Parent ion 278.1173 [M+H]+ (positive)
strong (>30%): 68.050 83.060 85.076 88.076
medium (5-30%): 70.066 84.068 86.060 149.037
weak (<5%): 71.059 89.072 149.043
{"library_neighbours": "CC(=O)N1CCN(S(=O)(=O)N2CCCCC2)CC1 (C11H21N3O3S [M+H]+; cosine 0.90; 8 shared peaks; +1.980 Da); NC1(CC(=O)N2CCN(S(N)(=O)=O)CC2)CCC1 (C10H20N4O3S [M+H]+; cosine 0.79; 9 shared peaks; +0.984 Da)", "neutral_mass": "277.1096", "formula": "C10H19N3O4S", "fragments": "149.037 C4H9N2O2S+; 88.076 C4H10NO+; 86.060 C4H8NO+; 85.076 C4H9N2+; 84.068 C4H8N2+; 83.060 C4H7N2+; 70.066 C4H8N+; 68.050 C4H6N+", "smiles": "CC(=O)N1CCN(S(=O)(=O)N2CCOCC2)CC1", "name": "1-[4-(morpholine-4-sulfonyl)piperazin-1-yl]ethan-1-one", "instrument": "Bruker timsTOF Pro 2", "collision_energy": "60 eV", "ccs": "159.7"}
